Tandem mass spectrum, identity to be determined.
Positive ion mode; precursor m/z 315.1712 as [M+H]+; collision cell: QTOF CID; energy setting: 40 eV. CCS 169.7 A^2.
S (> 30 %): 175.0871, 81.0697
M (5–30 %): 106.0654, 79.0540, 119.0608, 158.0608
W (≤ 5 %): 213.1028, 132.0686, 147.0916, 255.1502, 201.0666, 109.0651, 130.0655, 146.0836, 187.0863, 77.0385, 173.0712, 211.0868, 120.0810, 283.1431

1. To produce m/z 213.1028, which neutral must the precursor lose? C5H10O2
2. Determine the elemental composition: C18H22N2O3
3. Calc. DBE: 9
4. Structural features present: ester; methoxy; aniline nitrogen; benzene ring
5. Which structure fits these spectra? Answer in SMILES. COC(=O)C1CCC(Nc2cccc(-c3nc(C)co3)c2)CC1
